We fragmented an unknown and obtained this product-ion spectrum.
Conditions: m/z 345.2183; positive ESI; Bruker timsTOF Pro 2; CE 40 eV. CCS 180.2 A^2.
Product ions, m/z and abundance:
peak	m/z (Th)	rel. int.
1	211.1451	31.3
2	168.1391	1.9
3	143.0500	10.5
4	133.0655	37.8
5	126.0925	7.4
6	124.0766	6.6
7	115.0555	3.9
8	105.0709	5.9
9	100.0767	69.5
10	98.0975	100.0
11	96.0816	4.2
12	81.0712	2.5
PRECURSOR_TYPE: [M+H]+
Give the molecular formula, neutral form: C20H28N2O3
What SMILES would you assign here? O=C(N1CCC(CN2CCOCC2)CC1)C1(O)Cc2ccccc2C1
What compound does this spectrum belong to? 2-{4-[(morpholin-4-yl)methyl]piperidine-1-carbonyl}-2,3-dihydro-1H-inden-2-ol
